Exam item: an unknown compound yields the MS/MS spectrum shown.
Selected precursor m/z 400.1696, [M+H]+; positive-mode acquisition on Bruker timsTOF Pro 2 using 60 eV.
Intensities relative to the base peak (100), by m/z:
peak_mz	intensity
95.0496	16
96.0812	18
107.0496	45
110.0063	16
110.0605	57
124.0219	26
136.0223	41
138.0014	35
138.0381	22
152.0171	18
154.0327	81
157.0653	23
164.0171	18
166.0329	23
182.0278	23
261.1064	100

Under [M+H]+, neutral M equals 400.1696 - 1.0073 = 399.1623 Da.
Exam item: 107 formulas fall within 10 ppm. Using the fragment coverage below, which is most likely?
C14H25N9OS2 -0.1 ppm, 100%
C18H26FN3O4S -1.2 ppm, 100%
C21H25N3O3S +1.7 ppm, 100%
C20H30ClNO3S -2.9 ppm, 100%
Fragment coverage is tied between C21H25N3O3S and C14H25N9OS2; the assignment is C21H25N3O3S (+1.7 ppm, RDBE 11).
Top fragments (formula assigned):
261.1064 C14H17N2OS+, loss of C7H9NO2
182.0278 C8H8NO2S+, loss of C13H18N2O
166.0329 C8H8NOS+, loss of C13H18N2O2
154.0327 C7H8NOS+, loss of C14H18N2O2
138.0014 C6H4NOS+, loss of C15H22N2O2
136.0223 C7H6NS+, loss of C14H20N2O3
124.0219 C6H6NS+, loss of C15H20N2O3
110.0605 C6H8NO+, loss of C15H18N2O2S
107.0496 C7H7O+, loss of C14H19N3O2S
Matched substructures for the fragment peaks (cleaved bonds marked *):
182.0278 *C(=O)c1cnc(C2CCCO2)s1
154.0327 *c1cnc(C2CCCO2)s1
The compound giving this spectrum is 1'-[2-(oxolan-2-yl)-1,3-thiazole-5-carbonyl]-3,4-dihydrospiro[1-benzopyran-2,4'-piperidin]-4-amine, C21H25N3O3S, SMILES NC1CC2(CCN(C(=O)c3cnc(C4CCCO4)s3)CC2)Oc2ccccc21.
